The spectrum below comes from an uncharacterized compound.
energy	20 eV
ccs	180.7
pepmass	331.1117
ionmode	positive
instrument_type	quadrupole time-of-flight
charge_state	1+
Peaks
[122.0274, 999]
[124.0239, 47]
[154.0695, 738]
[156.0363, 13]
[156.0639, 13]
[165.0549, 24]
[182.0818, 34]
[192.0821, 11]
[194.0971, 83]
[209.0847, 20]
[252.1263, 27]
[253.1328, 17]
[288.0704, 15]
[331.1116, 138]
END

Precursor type [M+H]+; M(neutral) = 331.1117 - 1.0073 = 330.1044 Da.
With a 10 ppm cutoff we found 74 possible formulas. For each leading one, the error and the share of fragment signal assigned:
C9H20ClFN6O2S +1.0 ppm, 99%
C8H20FN6O3PS +1.5 ppm, 100%
C17H18N2O3S +1.8 ppm, 97%
Result: C17H18N2O3S (+1.8 ppm, RDBE 10). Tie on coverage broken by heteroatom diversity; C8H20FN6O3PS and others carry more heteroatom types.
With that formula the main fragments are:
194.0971 C14H12N+, loss of C3H7NO3S
122.0274 C3H8NO2S+, loss of C14H11NO
For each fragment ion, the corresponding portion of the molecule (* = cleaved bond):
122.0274 *CN(C)S(C)(=O)=O
Compound: CN(CC(=O)Nc1ccc2c(c1)Cc1ccccc1-2)S(C)(=O)=O; Formula: C17H18N2O3S
